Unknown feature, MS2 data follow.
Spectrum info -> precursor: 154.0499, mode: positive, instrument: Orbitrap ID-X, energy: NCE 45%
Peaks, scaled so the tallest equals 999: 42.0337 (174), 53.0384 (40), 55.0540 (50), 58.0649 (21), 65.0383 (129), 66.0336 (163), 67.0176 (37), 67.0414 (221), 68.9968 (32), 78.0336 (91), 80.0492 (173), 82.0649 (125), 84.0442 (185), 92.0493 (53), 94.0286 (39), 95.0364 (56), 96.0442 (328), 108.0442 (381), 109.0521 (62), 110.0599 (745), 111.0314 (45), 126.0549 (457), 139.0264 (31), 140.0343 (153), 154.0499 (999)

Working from [M+H]+: M = 154.0499 - 1.0073 = 153.0426 Da.
The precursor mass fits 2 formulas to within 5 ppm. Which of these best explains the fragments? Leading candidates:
C7H7NO3 +0.2 ppm, 100%
C5H9F2NS +1.6 ppm, 21%
The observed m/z 110.0599 matches C6H8NO+, which is contained in C7H7NO3 and absent from C5H9F2NS.
C7H7NO3 explains the most fragment signal, so it is taken as the formula (+0.2 ppm, 5 rings plus double bonds).
Major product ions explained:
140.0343 C6H6NO3+, loss of CH2
126.0549 C6H8NO2+, loss of carbon monoxide (CO)
110.0599 C6H8NO+, loss of carbon dioxide (CO2)
108.0442 C6H6NO+, loss of formic acid (or H2O + CO) (CH2O2)
96.0442 C5H6NO+, loss of C2H2O2
82.0649 C5H8N+, loss of C2O3
80.0492 C5H6N+, loss of C2H2O3
67.0414 C4H5N+, loss of C3H3O3
66.0336 C4H4N+, loss of C3H4O3
Proposed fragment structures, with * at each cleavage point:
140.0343 *n1ccc(C(=O)O)cc1=O
110.0599 *c1ccn(C)c(=O)c1
108.0442 *c1ccn(C)c(=O)c1
96.0442 *c1ccn(*)c(=O)c1
With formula C7H7NO3, the structure that explains the spectrum is c1cc(C(=O)O)cc(=O)n1C.
